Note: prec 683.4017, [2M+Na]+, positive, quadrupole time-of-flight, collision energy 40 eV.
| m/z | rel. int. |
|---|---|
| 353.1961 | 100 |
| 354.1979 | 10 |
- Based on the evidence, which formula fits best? C18H26N4O2
